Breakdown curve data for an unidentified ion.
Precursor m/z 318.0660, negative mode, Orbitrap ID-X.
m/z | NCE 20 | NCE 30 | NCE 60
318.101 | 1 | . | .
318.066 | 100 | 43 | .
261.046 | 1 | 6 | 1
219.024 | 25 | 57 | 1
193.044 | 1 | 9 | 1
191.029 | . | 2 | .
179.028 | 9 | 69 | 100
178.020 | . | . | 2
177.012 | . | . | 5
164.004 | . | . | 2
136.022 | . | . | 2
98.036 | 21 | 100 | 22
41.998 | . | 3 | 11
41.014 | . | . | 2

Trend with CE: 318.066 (C13H12N5O3S-) dominant early, 179.028 (C8H7N2OS-) dominant late.
Adduct	[M-H]-
Formula	C13H13N5O3S
Smiles	Cc1noc(NC(=O)Cn2cnc3sc(C)c(C)c3c2=O)n1
